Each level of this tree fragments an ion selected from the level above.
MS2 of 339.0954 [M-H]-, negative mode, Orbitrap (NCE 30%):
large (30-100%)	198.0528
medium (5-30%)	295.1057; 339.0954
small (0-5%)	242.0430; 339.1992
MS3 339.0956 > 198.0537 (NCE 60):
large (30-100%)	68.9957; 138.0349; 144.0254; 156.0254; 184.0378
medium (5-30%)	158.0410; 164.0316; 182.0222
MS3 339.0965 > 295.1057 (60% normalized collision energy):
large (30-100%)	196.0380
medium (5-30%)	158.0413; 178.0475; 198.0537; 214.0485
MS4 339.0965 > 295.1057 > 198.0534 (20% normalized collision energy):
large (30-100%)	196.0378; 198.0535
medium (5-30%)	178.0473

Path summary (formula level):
C16H14F3N2O3- -(C6H7NO3)-> C10H7F3N-
C16H14F3N2O3- -(CO2)-> C15H14F3N2O- -(C5H7NO)-> C10H7F3N-
- What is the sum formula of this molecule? C16H15F3N2O3
- Molecular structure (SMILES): c1cc2c(cc1C(F)(F)F)cc(C(=O)N1CCC(C(=O)O)C1)n2C
